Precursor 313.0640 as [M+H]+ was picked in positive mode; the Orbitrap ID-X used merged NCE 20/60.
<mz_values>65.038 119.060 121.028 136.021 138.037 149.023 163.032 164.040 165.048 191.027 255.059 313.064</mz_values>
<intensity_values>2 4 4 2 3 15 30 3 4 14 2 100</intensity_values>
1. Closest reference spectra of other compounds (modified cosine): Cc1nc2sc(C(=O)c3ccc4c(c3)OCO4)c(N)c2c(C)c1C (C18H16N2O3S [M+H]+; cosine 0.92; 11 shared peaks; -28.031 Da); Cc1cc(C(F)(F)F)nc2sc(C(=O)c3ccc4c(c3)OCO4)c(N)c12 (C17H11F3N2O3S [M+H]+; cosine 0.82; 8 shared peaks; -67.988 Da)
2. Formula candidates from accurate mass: C16H12N2O3S (-0.4 ppm), C11H19Cl2N2O2P (+1.9 ppm), C10H17ClF4O2S (-2.1 ppm), C10H18Cl2N4OS (-3.6 ppm); 39 CHNOPSFCl formulas within 5 ppm
3. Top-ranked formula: C16H12N2O3S
4. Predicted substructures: ketone, benzene ring, pyridine, thiophene
5. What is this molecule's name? (3-amino-6-methylthieno[2,3-b]pyridin-2-yl)(1,3-benzodioxol-5-yl)methanone
6. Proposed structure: Cc1ccc2c(N)c(C(=O)c3ccc4c(c3)OCO4)sc2n1
